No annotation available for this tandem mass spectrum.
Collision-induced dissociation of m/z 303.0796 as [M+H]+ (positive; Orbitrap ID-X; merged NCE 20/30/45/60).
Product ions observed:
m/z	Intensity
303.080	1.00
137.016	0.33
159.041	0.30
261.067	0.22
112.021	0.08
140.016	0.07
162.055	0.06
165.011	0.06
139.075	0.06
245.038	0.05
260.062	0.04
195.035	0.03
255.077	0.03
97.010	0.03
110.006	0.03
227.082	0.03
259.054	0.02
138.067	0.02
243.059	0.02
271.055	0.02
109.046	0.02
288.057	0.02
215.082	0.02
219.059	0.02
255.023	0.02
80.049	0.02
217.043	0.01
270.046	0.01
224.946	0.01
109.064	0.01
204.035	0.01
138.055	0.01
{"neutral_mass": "302.0725", "precursor_ion": "C15H15N2O3S+", "fragments": "245.038 C12H9N2O2S+, 139.075 C8H11O2+, 137.016 C6H5N2S+", "formula": "C15H14N2O3S", "rdbe": "10", "groups": "methoxy; aniline nitrogen; benzene ring; furan; thiazole", "smiles": "c1cc(-c2csc(Nc3ccc(OC)cc3OC)n2)co1"}
